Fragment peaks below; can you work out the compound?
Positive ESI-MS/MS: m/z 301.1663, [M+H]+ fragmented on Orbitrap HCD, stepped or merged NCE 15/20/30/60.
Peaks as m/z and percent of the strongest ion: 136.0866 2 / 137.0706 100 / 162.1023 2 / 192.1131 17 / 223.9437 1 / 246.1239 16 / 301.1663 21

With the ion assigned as [M+H]+, the free molecule has mass 301.1663 - 1.0073 = 300.1590.
The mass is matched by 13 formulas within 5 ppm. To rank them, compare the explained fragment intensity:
C16H20N4O2 +1.3 ppm, 99%
C13H21FN4O3 -2.5 ppm, 88%
C14H25N2O3P -4.2 ppm, 72%
C15H25ClN2O2 -4.8 ppm, 72%
Highest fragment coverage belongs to C16H20N4O2, which deviates by +1.3 ppm and has RDBE 9.
Key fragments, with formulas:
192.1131 C10H14N3O+, loss of C6H7NO
137.0706 C7H9N2O+, loss of C9H12N2O
Structural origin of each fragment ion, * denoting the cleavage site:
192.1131 *C1CN(C(=O)c2c(C)nn(C)c2C)C1
137.0706 *C(=O)c1c(C)nn(C)c1C
Answer: C16H20N4O2, N1(C(=O)c2c(C)nn(C)c2C)CC(Oc2ccnc(C)c2)C1
